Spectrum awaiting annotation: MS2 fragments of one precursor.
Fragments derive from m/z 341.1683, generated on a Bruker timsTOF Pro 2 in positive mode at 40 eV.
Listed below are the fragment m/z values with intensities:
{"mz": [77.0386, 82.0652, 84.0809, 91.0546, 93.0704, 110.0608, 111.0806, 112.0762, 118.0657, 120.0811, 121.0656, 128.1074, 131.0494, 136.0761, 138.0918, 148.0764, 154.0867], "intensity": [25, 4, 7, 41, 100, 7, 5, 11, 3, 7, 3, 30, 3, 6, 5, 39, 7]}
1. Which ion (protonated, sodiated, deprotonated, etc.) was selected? [M+H]+
2. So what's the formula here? C17H22F2N2O3
3. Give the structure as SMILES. O=C(NCCc1ccccc1OC(F)F)N1C2CCC1CC(O)C2
